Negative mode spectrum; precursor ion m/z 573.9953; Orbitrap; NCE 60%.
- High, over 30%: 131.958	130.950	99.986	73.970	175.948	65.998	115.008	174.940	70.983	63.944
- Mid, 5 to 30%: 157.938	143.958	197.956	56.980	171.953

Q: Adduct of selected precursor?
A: [M-H]-
Q: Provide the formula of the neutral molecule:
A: C17H17N7O8S4
Q: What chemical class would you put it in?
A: Organoheterocyclic compounds > Lactams > Beta lactams
Q: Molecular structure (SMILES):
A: COC1(NC(=O)C2SC(=C(C(N)=O)C(=O)O)S2)C(=O)N2C(C(=O)O)=C(CSc3nnnn3C)CSC21
Q: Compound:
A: cefotetan
